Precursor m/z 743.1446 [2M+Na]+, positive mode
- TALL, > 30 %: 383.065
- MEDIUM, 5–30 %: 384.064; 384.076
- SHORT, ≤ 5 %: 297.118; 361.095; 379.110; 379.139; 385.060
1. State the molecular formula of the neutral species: C17H16N2O5S
2. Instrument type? Bruker timsTOF Pro 2
3. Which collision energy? 20 eV
4. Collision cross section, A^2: 258.1
